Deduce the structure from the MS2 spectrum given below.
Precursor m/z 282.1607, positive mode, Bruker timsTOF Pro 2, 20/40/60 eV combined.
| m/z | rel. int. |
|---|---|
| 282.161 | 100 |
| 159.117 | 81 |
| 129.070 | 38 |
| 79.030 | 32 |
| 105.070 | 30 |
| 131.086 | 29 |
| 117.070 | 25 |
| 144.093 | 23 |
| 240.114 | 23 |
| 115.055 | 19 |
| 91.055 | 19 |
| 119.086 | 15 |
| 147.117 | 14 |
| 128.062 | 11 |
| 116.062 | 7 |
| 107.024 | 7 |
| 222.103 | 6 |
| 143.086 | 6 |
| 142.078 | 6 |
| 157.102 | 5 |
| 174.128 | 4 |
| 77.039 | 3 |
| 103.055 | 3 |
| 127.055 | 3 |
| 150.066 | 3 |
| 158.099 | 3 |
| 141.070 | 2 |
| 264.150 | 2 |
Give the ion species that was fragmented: [M+H]+
Neutral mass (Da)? 281.1528
Peak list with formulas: 240.114 C14H14N3O+; 159.117 C12H15+; 144.093 C11H12+; 131.086 C10H11+; 129.070 C10H9+; 117.070 C9H9+; 105.070 C8H9+; 79.030 C4H3N2+
Formula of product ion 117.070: C9H9+
What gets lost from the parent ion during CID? C3H6 (propene) to 240.114
Any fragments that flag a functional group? 91.055 = benzyl/tropylium
What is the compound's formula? C17H19N3O
Substructure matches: amide, benzene ring
Proposed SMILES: CC(C)c1cccc2c1CCN(C(=O)c1cnccn1)C2
What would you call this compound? 5-(propan-2-yl)-2-(pyrazine-2-carbonyl)-1,2,3,4-tetrahydroisoquinoline
